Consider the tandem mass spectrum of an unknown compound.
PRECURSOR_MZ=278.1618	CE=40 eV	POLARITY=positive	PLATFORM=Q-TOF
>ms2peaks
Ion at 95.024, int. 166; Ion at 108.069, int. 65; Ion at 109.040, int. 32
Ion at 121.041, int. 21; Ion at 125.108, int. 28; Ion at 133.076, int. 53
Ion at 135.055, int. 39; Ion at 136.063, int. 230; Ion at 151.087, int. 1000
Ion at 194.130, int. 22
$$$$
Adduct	[M+H]+
Neutral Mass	277.1539
Precursor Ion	C13H20N5O2+
Fragments	151.087 C8H11N2O+, 108.069 C6H8N2+, 95.024 C4H3N2O+
Formula	C13H19N5O2
Rdbe	7
Groups	amide, pyrazole
Smiles	n1[nH]cc(C(=O)NC(C)c2noc(C)n2)c1C(C)(C)C
